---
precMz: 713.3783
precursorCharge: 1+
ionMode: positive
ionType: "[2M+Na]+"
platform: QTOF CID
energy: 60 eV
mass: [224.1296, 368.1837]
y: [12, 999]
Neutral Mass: 345.1940
Formula: C20H27NO4
Name: 4-{[1-(2,6-dimethylphenoxy)propan-2-yl]carbamoyl}bicyclo[2.2.1]heptane-1-carboxylic acid
Smiles: Cc1cccc(C)c1OCC(C)NC(=O)C12CCC(C(=O)O)(CC1)C2
